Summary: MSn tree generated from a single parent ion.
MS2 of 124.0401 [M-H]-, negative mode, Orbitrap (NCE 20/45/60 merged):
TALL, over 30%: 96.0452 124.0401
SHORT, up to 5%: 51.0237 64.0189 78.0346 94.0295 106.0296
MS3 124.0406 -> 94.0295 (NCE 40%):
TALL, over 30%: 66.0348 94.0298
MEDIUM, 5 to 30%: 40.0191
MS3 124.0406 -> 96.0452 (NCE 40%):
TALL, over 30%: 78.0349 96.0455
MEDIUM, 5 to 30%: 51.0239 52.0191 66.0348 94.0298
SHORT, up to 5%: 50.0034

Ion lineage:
C6H6NO2- -(CH2O)-> C5H4NO-
C6H6NO2- -(CO)-> C5H6NO-
Formula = C6H7NO2
Class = Hydroxypyridines
Np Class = Alkaloids / Nicotinic acid alkaloids / Pyridine alkaloids
Name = 6-(hydroxymethyl)pyridin-3-ol
Smiles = OCc1ccc(O)cn1
